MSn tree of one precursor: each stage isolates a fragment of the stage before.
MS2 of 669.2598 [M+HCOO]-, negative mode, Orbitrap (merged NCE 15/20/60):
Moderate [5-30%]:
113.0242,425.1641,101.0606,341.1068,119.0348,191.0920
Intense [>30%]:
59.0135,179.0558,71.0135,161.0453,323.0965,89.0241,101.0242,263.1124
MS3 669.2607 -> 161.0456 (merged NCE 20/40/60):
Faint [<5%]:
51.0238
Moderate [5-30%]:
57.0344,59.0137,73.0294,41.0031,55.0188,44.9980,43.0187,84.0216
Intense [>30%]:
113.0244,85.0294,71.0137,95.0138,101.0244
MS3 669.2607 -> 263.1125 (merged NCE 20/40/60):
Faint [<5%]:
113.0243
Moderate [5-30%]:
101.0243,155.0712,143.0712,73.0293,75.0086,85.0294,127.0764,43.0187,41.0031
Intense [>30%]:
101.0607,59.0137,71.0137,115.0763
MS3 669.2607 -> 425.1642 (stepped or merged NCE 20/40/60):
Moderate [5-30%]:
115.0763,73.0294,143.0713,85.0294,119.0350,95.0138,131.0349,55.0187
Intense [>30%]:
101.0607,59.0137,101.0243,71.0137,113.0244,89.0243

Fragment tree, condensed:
C28H45O18- -(C22H36O13)-> C6H9O5-
C28H45O18- -(C17H26O11)-> C11H19O7-
C28H45O18- -(C11H16O6)-> C17H29O12-
- Molecular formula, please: C27H44O16
- Compound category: Lipids and lipid-like molecules > Prenol lipids > Terpene glycosides
- Classify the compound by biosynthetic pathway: Terpenoids; Monoterpenoids; Iridoids monoterpenoids
- Suggested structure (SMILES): CC(C)CC(=O)OC1OC=C(COC2OC(COC3OC(CO)C(O)C(O)C3O)C(O)C(O)C2O)C2CC(O)C(CO)C12
- What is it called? Kanokoside D
